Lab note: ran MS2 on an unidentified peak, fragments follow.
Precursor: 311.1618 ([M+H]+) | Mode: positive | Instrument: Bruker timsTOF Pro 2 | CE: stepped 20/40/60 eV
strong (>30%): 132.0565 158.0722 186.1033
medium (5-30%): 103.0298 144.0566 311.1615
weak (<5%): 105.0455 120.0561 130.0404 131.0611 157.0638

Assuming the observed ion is [M+H]+, M is 311.1618 - 1.0073 = 310.1545 Da.
10 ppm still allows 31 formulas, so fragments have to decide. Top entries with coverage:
C16H18N6O +1.0 ppm, 100%
C13H19FN6O2 -2.7 ppm, 100%
C14H23N4O2P -4.3 ppm, 100%
C13H22N6OS -9.9 ppm, 100%
Candidate C16H18N6O preferred (+1.0 ppm, RDBE 11); candidates such as C13H19FN6O2 achieve the same coverage only with more heteroatom kinds.
Fragment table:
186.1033 C11H12N3+, loss of C5H7N3O
158.0722 C9H8N3+, loss of C7H11N3O
144.0566 C8H6N3+, loss of C8H13N3O
132.0565 C7H6N3+, loss of C9H13N3O
130.0404 C7H4N3+, loss of C9H15N3O
103.0298 C6H3N2+, loss of C10H16N4O
For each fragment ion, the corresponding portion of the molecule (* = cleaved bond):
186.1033 *C1CCCN(c2ccc(C#N)cn2)C1
103.0298 *c1ccc(C#N)cn1
Identified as CNC(=O)c1ccn(C2CCCN(c3ccc(C#N)cn3)C2)n1 (molecular formula C16H18N6O).
